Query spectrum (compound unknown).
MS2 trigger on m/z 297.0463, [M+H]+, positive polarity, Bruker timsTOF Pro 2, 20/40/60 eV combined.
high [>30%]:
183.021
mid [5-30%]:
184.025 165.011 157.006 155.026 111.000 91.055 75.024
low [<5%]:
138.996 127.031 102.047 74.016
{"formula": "C13H13ClN2O2S", "smiles": "Clc1cc(CNCc2cncs2)cc2c1OCCO2"}
